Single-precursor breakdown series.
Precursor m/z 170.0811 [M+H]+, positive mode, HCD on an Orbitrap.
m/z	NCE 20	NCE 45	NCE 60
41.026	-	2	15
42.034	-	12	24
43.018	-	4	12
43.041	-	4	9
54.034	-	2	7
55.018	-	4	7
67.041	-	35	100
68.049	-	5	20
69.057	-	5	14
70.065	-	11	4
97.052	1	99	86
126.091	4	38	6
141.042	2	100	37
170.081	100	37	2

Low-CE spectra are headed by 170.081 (C8H12NO3+); high-CE spectra are headed by 67.041 (C4H5N+).
1. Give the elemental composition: C8H11NO3
2. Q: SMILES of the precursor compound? CCCc1nc(C)c(C(=O)O)o1
3. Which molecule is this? 4-methyl-2-propyl-1,3-oxazole-5-carboxylic acid
